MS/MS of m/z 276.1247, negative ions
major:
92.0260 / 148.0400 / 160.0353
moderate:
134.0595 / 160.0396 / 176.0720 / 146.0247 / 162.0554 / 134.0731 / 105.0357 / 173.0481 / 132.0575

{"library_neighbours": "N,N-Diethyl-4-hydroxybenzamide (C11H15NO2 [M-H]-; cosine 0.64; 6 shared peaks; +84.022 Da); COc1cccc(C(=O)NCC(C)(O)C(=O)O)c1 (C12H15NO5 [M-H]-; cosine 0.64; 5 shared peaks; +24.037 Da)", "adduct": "[M-H]-", "formula": "C15H19NO4", "precursor_ion": "C15H18NO4-", "fragments": "148.0400 C8H6NO2-, 134.0595 C8H8NO-, 92.0260 C6H4O-", "groups": "carboxylic acid; amide; benzene ring", "smiles": "CC(C(=O)O)N(C)C(=O)c1ccc(OCC2CC2)cc1", "instrument": "Bruker timsTOF Pro 2", "collision_energy": "40 eV", "ccs": "177.5"}
